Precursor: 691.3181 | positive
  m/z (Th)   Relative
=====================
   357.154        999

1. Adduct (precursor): [2M+Na]+
2. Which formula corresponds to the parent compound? C16H22N4O4
3. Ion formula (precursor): C32H44N8NaO8+
4. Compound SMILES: C1CCC(CNC(N)=O)CN1C(=O)NCc1ccc2c(c1)OCO2
5. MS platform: Bruker timsTOF Pro 2
6. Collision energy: 40 eV
7. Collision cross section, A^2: 247.5
